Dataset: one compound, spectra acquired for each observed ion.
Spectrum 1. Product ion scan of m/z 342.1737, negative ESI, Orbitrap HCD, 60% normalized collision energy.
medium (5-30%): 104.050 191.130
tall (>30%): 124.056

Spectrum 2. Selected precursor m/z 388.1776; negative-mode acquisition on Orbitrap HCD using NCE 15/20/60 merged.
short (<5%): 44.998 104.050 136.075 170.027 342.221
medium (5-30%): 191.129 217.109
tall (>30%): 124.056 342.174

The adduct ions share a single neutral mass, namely 343.1810 from 342.1737 as [M-H]-; 343.1794 from 388.1776 as [M+HCOO]-.
1. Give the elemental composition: C18H22FN5O
2. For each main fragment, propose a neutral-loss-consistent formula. from the [M-H]- precursor, 191.130 C10H15N4-
3. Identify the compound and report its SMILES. c1(NC(=O)Nc2ccc(C)c(F)c2)c(C)nc(N2CCCC2)nc1C
